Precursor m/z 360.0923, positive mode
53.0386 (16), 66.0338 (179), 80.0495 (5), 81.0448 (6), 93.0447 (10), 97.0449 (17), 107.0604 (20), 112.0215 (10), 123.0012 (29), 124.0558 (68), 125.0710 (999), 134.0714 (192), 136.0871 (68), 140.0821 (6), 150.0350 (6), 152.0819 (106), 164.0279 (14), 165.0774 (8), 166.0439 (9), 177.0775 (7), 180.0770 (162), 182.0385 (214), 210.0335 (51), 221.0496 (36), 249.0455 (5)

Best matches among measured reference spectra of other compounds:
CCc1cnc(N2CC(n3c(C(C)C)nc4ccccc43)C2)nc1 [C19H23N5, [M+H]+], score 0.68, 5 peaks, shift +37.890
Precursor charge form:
[M+H]+
Which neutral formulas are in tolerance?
C16H14FN5O2S (-0.6 ppm), C11H15ClFN9S (+1.8 ppm), C10H19ClF5N3OS (-2.0 ppm), C18H18ClN3OS (-2.5 ppm), C13H15F2N5O3S (-3.7 ppm); 53 CHNOPSFCl formulas within 5 ppm
MolecularFormula:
C16H14FN5O2S
Note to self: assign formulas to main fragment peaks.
221.0496 C9H9N4OS+, 124.0558 C7H7FN+
In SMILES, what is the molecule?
Cc1nc2nc(SCC(=O)Nc3ccc(F)cc3)[nH]c(=O)c2nc1C
Which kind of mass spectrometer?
Orbitrap ID-X
Collision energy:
NCE 60%
